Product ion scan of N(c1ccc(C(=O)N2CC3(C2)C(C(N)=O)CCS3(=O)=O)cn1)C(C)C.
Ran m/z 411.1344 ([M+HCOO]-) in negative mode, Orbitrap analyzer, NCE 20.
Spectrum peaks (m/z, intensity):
intense (30-100%): 301.166 [C16H21N4O2-], 365.128 [C16H21N4O4S-], 299.151 [C16H19N4O2-], 64.970 [HO2S-]
moderate (5-30%): 122.061 [C7H8NO-], 178.098 [C9H12N3O-], 44.998, 63.962 [O2S-], 273.135 [C14H17N4O2-]
faint (0-5%): 120.045 [C7H6NO-], 322.122 [C15H20N3O3S-], 156.012 [C6H6NO2S-], 41.998 [CNO-], 258.160 [C15H20N3O-]
